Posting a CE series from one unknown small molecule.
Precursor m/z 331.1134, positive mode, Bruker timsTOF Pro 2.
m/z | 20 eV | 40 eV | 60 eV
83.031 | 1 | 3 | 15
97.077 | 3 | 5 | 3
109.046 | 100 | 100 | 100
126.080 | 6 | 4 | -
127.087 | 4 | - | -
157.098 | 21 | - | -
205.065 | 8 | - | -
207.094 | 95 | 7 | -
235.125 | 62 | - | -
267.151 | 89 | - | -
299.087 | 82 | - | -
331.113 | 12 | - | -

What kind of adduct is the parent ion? [M+H]+. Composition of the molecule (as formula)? C14H19FN2O4S. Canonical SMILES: COC(=O)N1CCCN(S(=O)(=O)Cc2cccc(F)c2)CC1.
